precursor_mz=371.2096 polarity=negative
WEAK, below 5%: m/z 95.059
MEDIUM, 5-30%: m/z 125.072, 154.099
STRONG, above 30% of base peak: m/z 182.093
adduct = [M-H]-
neutral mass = 372.2161
candidate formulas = C20H28N4O3 (+2.0 ppm), C18H25FN8 (-4.7 ppm), C20H31ClF2N2 (+6.7 ppm); 49 CHNOPSFCl formulas within 10 ppm
formula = C20H28N4O3
fragments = 182.093 C8H12N3O2-; 154.099 C7H12N3O-; 125.072 C6H9N2O-
smiles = Cc1cc(C)cc(CC(C)NC(=O)N2CCC(CN3C(=O)CNC3=O)C2)c1
instrument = Bruker timsTOF Pro 2
collision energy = 60 eV
ccs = 192.3
